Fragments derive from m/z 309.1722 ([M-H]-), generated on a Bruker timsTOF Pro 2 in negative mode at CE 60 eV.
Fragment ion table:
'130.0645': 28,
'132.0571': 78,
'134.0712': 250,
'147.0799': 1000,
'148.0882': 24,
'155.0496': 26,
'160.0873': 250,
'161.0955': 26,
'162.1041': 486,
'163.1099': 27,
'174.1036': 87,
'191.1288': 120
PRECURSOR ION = C18H21N4O-
FORMULA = C18H22N4O
RDBE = 10
SMILES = Cc1ccccc1C(=O)N1CCC(c2n[nH]c(C3CC3)n2)CC1
